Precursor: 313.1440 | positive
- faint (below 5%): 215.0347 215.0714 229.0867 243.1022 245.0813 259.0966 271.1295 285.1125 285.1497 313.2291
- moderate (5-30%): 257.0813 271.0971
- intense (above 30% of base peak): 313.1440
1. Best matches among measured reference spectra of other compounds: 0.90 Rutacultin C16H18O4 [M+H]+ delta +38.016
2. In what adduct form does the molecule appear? [M+H]+
3. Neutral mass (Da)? 312.1362
4. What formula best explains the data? C19H20O4
5. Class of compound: Phenylpropanoids and polyketides > Coumarins and derivatives > Pyranocoumarins
6. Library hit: nor-Dentatin
7. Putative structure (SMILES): C=CC(C)(C)c1c2c(c(O)c3ccc(=O)oc13)C=CC(C)(C)O2
8. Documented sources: Clausena excavata, Citrus trifoliata, among others
9. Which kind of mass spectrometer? Orbitrap ID-X
10. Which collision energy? NCE 20
